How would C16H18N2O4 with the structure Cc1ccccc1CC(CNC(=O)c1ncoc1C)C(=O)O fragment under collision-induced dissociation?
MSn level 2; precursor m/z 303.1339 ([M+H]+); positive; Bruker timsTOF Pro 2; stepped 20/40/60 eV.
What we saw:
INTENSE (above 30% of base peak): 91.055 [C7H7+], 110.024 [C5H4NO2+], 131.086 [C10H11+], 159.081 [C11H11O+] | MODERATE (5-30%): 115.055 [C9H7+], 116.063 [C9H8+], 127.051 [C5H7N2O2+], 129.071 [C10H9+], 139.051 [C6H7N2O2+], 285.122 [C16H17N2O3+] | FAINT (below 5%): 68.013 [C3H2NO+], 105.071 [C8H9+], 128.058
Collision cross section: 166.0
